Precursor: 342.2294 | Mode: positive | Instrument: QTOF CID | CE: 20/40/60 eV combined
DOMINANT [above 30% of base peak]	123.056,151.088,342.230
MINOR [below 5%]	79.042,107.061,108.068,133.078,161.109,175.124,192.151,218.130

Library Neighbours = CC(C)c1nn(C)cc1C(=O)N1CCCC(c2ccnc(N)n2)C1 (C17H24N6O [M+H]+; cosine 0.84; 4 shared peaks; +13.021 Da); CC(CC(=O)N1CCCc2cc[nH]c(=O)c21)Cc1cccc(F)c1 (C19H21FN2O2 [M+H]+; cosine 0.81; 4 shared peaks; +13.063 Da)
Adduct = [M+H]+
Formula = C19H27N5O
Precursor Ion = C19H28N5O+
Fragments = 151.088 C8H11N2O+, 123.056 C6H7N2O+, 107.061 C6H7N2+
Smiles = CCn1nc(C)c(C(=O)NCC2CCN(c3ccncc3)CC2)c1C
